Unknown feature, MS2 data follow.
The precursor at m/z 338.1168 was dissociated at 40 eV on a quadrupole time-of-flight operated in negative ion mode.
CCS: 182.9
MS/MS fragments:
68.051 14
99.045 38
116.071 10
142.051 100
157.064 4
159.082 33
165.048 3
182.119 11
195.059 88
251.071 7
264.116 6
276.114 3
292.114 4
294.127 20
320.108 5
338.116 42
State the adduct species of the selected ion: [M-H]-. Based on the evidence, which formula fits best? C17H22ClNO4. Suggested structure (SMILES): CCCC(NC(=O)C1(c2cccc(Cl)c2)CCOCC1)C(=O)O.
